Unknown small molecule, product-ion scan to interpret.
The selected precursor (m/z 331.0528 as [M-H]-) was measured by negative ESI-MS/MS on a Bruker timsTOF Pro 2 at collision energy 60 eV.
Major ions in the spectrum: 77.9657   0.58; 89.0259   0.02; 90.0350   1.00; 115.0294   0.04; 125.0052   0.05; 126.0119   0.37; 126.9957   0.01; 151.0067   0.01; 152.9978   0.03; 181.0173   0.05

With [M-H]- as the ion type, we get M = 331.0528 + 1.0073 = 332.0601.
Taking C13H17ClN2O4S from the 101 candidates at 10 ppm (+1.0 ppm error, RDBE 6).
Working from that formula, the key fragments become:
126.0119 C6H5ClN-, loss of C7H11NO4S
77.9657 NO2S-, loss of C13H16ClNO2
Cleavage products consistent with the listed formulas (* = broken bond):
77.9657 *S(N)(=O)=O
Best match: NS(=O)(=O)c1ccc(C(=O)NCC2CCCOC2)cc1Cl [C13H17ClN2O4S]
